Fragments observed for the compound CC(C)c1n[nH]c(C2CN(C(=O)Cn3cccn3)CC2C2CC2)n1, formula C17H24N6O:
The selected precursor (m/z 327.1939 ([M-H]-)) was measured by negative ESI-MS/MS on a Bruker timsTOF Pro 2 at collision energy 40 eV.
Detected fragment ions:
pic 219.1609 / 100 C12H19N4- | pic 176.1208 / 13 C10H14N3- | pic 149.0852 / 6 C7H9N4-
